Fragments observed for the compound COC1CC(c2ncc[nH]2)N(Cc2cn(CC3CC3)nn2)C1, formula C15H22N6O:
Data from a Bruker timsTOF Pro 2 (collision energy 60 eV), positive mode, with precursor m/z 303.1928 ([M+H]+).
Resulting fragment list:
68.050/0.53 "C4H6N+"|69.046/0.13 "C3H5N2+"|70.066/0.23 "C4H8N+"|77.039/1.00|79.055/0.85|80.051/0.34 "C5H6N+"|91.055/0.16|92.050/0.18 "C6H6N+"|93.058/0.72 "C6H7N+"|106.066/0.15 "C7H8N+"|119.061/0.15 "C7H7N2+"|121.076/0.14 "C7H9N2+"
Ion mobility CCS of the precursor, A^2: 174.7
